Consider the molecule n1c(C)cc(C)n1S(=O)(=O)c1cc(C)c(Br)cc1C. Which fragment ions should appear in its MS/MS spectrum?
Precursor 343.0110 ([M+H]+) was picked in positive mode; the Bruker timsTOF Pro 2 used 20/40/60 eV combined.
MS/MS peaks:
**above 30% of base peak** 78.047 / 103.055 [C8H7+] / 104.062 [C8H8+] / 182.981 [C8H8Br+] / 246.943 [C8H8BrO2S+]
**5-30%** 343.011 [C13H16BrN2O2S+]
